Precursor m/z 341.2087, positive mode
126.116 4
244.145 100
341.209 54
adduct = [M+H]+
formula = C18H24N6O
precursor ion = C18H25N6O+
fragments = 244.145 C14H18N3O+, 126.116 C7H14N2+
groups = tertiary amine, nitrile, benzene ring, piperazine
smiles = Cc1nnc(CN2CCN(CCOc3ccc(C#N)cc3)CC2)n1C
name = 4-(2-{4-[(4,5-dimethyl-4H-1,2,4-triazol-3-yl)methyl]piperazin-1-yl}ethoxy)benzonitrile
instrument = Bruker timsTOF Pro 2
collision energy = 20 eV
ccs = 183.2
